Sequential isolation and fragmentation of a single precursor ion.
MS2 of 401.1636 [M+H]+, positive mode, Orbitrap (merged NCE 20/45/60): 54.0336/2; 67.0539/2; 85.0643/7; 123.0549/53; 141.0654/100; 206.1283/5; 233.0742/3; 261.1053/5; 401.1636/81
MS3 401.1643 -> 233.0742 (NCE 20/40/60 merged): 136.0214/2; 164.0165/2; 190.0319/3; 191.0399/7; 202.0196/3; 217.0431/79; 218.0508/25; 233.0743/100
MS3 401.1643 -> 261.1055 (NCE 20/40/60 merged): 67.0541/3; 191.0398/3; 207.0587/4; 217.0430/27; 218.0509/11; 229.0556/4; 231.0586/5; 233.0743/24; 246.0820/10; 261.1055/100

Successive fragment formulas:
C20H25N4O3S+ -(C8H12N2O2)-> C12H13N2OS+
C20H25N4O3S+ -(C6H8N2O2)-> C14H17N2OS+
State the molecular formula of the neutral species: C20H24N4O3S
Structure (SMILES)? COc1ccc(C)c2sc(N(CC3CCCO3)C(=O)c3cc(C)n(C)n3)nc12
